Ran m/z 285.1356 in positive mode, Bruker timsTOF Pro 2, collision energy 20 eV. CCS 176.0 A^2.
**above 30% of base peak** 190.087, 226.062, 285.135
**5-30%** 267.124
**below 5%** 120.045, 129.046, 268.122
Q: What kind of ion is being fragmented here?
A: [M+H]+
Q: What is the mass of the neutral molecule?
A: 284.1273
Q: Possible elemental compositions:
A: C15H16N4O2 (+3.5 ppm), C11H22ClFN2O3 (-7.0 ppm), C13H26Cl2O2 (-9.4 ppm); 26 CHNOPSFCl formulas within 10 ppm
Q: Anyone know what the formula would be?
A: C15H16N4O2
Q: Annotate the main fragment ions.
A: 267.124 C15H15N4O+, 226.062 C12H8N3O2+, 190.087 C11H12NO2+
Q: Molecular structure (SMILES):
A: c1cnc(NC(=O)c2cccc(C(=O)NCCC)c2)cn1
